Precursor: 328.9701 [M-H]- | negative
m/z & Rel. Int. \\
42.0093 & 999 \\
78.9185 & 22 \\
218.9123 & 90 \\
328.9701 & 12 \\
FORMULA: C10H11BrN4O2S
FRAGMENTS: 218.9123 C6H4BrO2S-
SMILES: CC(c1nnnn1C)S(=O)(=O)c1ccc(Br)cc1
INSTRUMENT: Orbitrap ID-X
COLLISION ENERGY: NCE 30
